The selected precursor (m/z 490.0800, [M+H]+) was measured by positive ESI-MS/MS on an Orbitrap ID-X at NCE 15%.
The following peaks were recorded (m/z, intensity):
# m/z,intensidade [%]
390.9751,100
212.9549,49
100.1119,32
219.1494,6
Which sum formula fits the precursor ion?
C22H25BrN3O3S+
Interpreted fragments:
390.9751 C16H12BrN2O3S+, 219.1494 C13H19N2O+, 212.9549 C8H6BrO2+, 100.1119 C6H14N+
So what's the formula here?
C22H24BrN3O3S
Groups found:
amide, methoxy, aniline nitrogen, benzene ring, aryl bromide
What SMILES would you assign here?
COc1ccc(C(=O)NC(=S)Nc2ccccc2C(=O)NC2CCCCC2)cc1Br
